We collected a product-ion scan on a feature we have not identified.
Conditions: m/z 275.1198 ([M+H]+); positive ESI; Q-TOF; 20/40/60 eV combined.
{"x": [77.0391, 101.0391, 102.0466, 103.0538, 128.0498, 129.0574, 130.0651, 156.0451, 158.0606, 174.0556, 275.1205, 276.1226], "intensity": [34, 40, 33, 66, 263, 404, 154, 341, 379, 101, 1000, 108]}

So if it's [M+H]+, the molecule itself is 275.1198 - 1.0073 = 274.1125 Da.
At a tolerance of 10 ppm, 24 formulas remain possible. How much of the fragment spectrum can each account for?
C8H15FN8S +0.3 ppm, 94%
C6H17F2N6O2P +2.4 ppm, 93%
C15H15FN2O2 +2.8 ppm, 94%
Tied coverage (C15H15FN2O2 / C8H15FN8S). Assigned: C15H15FN2O2 | +2.8 ppm | RDBE 9
Going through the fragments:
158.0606 C10H8NO+, loss of C5H8FNO
130.0651 C9H8N+, loss of C6H8FNO2
129.0574 C9H7N+, loss of C6H9FNO2
128.0498 C9H6N+, loss of C6H10FNO2
77.0391 C6H5+, loss of C9H11FN2O2; phenyl
Putative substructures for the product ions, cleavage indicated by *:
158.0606 *C(=O)c1cccc2ccncc12
130.0651 *c1cccc2ccncc12
129.0574 *c1cccc2ccncc12
128.0498 *c1cccc2ccncc12
The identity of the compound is C1C(F)CN(C(=O)c2cccc3ccncc23)C1CO, formula C15H15FN2O2.
